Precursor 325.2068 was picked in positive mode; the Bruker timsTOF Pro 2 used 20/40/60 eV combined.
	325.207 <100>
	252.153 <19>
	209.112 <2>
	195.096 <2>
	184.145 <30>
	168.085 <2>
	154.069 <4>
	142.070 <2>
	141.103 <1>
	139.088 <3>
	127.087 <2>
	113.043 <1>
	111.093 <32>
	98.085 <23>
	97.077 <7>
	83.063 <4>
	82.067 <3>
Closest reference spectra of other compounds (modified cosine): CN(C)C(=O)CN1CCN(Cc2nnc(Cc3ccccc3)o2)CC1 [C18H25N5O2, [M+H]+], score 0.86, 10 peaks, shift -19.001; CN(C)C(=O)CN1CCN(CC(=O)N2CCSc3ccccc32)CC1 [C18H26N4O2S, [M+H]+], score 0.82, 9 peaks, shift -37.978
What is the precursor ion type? [M+H]+
How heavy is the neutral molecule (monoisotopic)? 324.1984
Top-ranked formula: C16H28N4OS
Write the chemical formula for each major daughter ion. 184.145 C9H18N3O+, 111.093 C6H11N2+, 98.085 C5H10N2+
What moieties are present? amide, tertiary amine, piperazine, thiazole
In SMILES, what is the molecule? CN(C)C(=O)CN1CCN(Cc2nc(C(C)(C)C)cs2)CC1
